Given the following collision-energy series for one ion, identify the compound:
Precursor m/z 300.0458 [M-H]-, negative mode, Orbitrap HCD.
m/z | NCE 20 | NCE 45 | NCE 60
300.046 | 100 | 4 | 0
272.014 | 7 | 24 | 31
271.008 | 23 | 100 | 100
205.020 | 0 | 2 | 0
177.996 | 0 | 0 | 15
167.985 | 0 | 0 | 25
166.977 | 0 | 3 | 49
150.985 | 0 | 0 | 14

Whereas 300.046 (C13H15ClNO3S-) is the most intense fragment under gentle conditions, 271.008 (C11H10ClNO3S-) prevails under harsh ones.
Candidate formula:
C13H16ClNO3S
Please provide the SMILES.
CCOc1cc(C(=S)N2CCOCC2)cc(Cl)c1O
Title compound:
2-chloro-6-ethoxy-4-(4-morpholinylcarbothioyl)phenol
